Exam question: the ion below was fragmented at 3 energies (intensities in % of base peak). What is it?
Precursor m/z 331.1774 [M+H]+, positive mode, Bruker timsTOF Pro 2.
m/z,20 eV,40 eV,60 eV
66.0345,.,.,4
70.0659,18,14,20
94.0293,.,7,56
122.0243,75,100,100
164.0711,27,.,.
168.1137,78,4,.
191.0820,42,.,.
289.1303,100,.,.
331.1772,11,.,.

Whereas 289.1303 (C14H17N4O3+) is the most intense fragment under gentle conditions, 122.0243 (C6H4NO2+) prevails under harsh ones.
1. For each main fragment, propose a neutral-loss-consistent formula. 289.1303 C14H17N4O3+; 191.0820 C10H11N2O2+; 168.1137 C8H14N3O+; 164.0711 C9H10NO2+; 122.0243 C6H4NO2+; 94.0293 C5H4NO+; 70.0659 C4H8N+
2. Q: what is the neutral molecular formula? C17H22N4O3
3. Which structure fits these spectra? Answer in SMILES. CCc1nc(C2CCCN2C(=O)c2ccc(OC(C)C)nc2)no1
